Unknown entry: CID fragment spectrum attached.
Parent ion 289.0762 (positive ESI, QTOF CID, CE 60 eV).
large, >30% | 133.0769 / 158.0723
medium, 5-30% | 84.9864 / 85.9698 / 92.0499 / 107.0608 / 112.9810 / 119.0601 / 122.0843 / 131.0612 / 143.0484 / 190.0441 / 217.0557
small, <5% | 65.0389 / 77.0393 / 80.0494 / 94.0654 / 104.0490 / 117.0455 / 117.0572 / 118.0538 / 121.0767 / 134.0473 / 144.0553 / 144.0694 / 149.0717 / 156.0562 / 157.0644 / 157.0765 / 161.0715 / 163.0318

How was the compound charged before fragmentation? [M+H]+
Molecule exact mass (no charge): 288.0681
Can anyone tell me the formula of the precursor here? C13H13N4O2S+
Key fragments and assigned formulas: 133.0769 C8H9N2+, 131.0612 C8H7N2+, 119.0601 C7H7N2+, 112.9810 C3HN2OS+, 92.0499 C6H6N+
Formula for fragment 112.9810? C3HN2OS+
What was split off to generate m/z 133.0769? C5H4N2O2S
Neutral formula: C13H12N4O2S
Unsaturation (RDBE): 10
What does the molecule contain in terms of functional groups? amide, lactam, benzene ring
Q: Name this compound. 1-methyl-5-(1,2,5-thiadiazole-3-carbonyl)-2,3,4,5-tetrahydro-1H-1,5-benzodiazepin-2-one
Structure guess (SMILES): CN1C(=O)CCN(C(=O)c2cnsn2)c2ccccc21
